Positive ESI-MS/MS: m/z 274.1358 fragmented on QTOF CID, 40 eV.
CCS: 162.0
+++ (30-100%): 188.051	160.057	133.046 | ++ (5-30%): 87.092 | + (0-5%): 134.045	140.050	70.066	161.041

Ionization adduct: [M+H]+. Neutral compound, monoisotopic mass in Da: 273.1277. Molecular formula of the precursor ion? C15H17FN3O+. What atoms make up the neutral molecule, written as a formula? C15H16FN3O. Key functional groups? amide, primary amine, benzene ring, pyrrolidine, aryl fluoride. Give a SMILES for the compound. O=C(c1c[nH]cc1-c1ccc(F)cc1)N1CCC(N)C1. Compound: (3S)-1-[4-(4-fluorophenyl)-1H-pyrrole-3-carbonyl]pyrrolidin-3-amine.
